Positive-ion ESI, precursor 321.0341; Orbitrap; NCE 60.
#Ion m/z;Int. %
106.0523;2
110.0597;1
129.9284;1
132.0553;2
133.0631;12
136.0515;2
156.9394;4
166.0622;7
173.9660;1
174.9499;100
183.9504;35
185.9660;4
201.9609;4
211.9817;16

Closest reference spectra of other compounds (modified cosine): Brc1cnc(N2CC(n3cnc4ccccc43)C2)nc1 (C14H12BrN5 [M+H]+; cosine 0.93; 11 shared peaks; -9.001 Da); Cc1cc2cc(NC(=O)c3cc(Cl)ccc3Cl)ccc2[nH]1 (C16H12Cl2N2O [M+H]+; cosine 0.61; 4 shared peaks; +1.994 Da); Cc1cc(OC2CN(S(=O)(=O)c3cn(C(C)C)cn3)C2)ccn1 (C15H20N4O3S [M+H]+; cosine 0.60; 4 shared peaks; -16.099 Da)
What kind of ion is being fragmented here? [M+H]+
Candidate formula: C13H13BrN4O
Label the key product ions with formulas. 211.9817 C7H7BrN3+, 183.9504 C5H3BrN3+, 133.0631 C7H7N3+
Proposed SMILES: Cc1cc(OC2CN(c3ncc(Br)cn3)C2)ccn1
